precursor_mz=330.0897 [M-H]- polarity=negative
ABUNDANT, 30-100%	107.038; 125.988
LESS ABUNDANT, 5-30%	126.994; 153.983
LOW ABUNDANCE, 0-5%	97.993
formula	C18H18ClNO3
fragments	153.983 C7H3ClO2-, 125.988 C6H3ClO-, 107.038 C6H5NO-
smiles	O=C(Nc1ccc(OC2CCCC2)cc1)c1ccc(O)c(Cl)c1
instrument	Bruker timsTOF Pro 2
collision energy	60 eV
ccs	191.1
